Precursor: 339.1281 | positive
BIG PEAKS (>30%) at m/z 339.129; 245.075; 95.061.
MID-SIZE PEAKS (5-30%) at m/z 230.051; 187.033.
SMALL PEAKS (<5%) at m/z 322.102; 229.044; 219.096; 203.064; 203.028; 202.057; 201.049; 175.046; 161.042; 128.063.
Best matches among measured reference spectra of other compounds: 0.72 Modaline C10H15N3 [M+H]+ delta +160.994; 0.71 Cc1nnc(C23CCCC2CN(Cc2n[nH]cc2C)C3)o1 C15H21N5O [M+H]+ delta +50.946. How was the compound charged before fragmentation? [M+H]+. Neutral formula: C18H18N4OS. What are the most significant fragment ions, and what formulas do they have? 322.102 C18H16N3OS+, 245.075 C13H13N2OS+, 230.051 C12H10N2OS+, 229.044 C12H9N2OS+, 203.028 C10H7N2OS+, 202.057 C11H10N2S+, 187.033 C10H7N2S+, 95.061 C5H7N2+. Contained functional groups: amide; benzene ring; thiazole. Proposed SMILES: c1cnnc(C)c1C(=O)Nc1nc(-c2ccccc2)c(C(C)C)s1. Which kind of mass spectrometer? Bruker timsTOF Pro 2. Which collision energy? 20/40/60 eV combined. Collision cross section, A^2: 188.7.
